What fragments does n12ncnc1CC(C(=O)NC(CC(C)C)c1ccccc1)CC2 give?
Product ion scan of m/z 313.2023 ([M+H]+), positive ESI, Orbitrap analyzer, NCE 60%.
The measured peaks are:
mz	intensity
91.054	100
105.069	23
122.071	7
